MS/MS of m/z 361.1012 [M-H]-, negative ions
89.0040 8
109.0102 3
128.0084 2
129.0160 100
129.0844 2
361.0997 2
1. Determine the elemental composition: C18H16F2N2O4
2. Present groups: amide, phenol, carbamate, benzene ring, aryl fluoride
3. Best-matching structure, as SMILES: CC(NC(=O)c1c(O)cc(F)cc1F)c1ccc(N2CCOC2=O)cc1
4. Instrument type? Bruker timsTOF Pro 2
5. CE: 40 eV
6. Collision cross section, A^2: 190.5
